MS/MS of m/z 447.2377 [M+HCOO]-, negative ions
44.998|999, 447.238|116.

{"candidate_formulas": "C11H35N10O2PS (-1.9 ppm), C12H35ClN10OS (-2.4 ppm), C24H34O5 (-2.8 ppm), C16H35FN2O8 (+4.4 ppm); 30 CHNOPSFCl formulas within 5 ppm", "formula": "C24H34O5", "np_class": "Terpenoids > Steroids > Bufadienolides", "smiles": "CC12CCC3C(CCC4CC(O)CCC43CO)C1(O)CCC2c1ccc(=O)oc1", "name": "19-Hydroxybufalin", "main_genus": "Duttaphrynus", "instrument": "Orbitrap ID-X", "collision_energy": "20% (normalized)"}
